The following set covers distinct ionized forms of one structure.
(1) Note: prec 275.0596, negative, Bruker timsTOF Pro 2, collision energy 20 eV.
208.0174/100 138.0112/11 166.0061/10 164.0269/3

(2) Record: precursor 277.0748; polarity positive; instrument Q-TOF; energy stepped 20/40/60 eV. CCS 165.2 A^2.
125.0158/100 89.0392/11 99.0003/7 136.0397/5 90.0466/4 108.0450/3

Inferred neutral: 276.0669 from 275.0596 as [M-H]-, 276.0675 from 277.0748 as [M+H]+
Chemical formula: C14H13ClN2O2. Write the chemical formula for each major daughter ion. from the [M+H]+ precursor, 136.0397 C7H6NO2+; 125.0158 C7H6Cl+; 108.0450 C6H6NO+; 90.0466 C7H6+; 89.0392 C7H5+. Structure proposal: O=C(NCc1ccc(Cl)cc1)c1conc1C1CC1.
